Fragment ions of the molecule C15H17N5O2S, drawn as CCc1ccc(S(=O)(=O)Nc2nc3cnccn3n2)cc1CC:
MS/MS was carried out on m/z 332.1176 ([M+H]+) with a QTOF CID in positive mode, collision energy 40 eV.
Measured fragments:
strong (>30%): 105.070 [C8H9+] 135.054 266.140
medium (5-30%): 91.055 [C7H7+] 133.101 [C10H13+] 198.009 [C5H4N5O2S+] 237.101 238.109
